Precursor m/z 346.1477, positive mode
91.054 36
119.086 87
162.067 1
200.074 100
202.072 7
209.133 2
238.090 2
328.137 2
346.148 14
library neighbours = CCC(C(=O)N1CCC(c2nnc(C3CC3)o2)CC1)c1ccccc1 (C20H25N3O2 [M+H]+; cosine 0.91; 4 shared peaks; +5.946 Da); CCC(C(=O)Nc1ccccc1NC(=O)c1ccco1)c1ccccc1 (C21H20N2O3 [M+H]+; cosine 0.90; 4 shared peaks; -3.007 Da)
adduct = [M+H]+
candidate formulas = C11H25ClFN5O2S (+0.8 ppm), C14H26F3NOS2 (-1.1 ppm), C19H23NO3S (+1.6 ppm), C12H28NO6PS (+8.5 ppm); 60 CHNOPSFCl formulas within 10 ppm
formula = C19H23NO3S
fragments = 200.074 C9H14NO2S+; 119.086 C9H11+; 91.054 C7H7+
smiles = c1cccc(C(CC)C(=O)NCCS(=O)(=O)Cc2ccccc2)c1
instrument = Bruker timsTOF Pro 2
collision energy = 20 eV
ccs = 182.0
